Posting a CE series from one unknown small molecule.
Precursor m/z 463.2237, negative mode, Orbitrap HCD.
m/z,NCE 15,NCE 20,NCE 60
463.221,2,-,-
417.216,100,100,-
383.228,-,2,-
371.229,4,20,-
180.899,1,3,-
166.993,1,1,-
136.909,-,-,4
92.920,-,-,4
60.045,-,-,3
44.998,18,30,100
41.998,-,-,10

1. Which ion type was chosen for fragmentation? [M+HCOO]-
2. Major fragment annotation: 417.216 C18H33N4O5S-; 371.229 C17H31N4O5-; 41.998 CNO-
3. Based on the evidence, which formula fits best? C18H34N4O5S
4. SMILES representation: NCCOCCOCCOCCNC(=O)CCCCC1SCC2NC(=O)NC21
5. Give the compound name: Biotin-PEG3-Amine
